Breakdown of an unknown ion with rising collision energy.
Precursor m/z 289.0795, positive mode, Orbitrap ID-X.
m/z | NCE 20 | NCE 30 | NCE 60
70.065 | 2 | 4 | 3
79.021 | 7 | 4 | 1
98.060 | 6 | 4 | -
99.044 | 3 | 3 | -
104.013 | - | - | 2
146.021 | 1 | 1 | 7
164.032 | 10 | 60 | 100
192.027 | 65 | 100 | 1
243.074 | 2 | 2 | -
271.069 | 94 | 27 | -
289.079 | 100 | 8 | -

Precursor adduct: [M+H]+
Annotate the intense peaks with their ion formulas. 271.069 C12H10F3N2O2+
Best-fit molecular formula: C12H11F3N2O3
Candidate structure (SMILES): C1CN(C(=O)c2ccc(C(F)(F)F)cn2)CC1C(=O)O
